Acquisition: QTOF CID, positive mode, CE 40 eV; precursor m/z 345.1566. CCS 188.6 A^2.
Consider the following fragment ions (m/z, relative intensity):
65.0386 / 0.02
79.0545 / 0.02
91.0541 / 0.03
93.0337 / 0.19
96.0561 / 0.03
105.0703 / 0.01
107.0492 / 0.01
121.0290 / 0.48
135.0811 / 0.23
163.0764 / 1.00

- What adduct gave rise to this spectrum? [M+H]+
- Neutral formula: C17H20N4O4
- SMILES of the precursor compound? CCCOc1cccc(C(=O)N2Cc3nnc(C)n3CC2C(=O)O)c1
- What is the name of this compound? 3-methyl-7-(3-propoxybenzoyl)-5H,6H,7H,8H-[1,2,4]triazolo[4,3-a]pyrazine-6-carboxylic acid
